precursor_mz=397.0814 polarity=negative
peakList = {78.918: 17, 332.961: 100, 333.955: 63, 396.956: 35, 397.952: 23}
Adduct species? [M+Cl]-. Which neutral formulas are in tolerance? C16H16F2N6S (-1.4 ppm), C26H18S (-2.5 ppm), C10H16ClFN10O2 (-2.8 ppm); 58 CHNOPSFCl formulas within 5 ppm. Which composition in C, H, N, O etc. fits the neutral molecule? C16H16F2N6S. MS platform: Orbitrap ID-X. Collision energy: NCE 15.
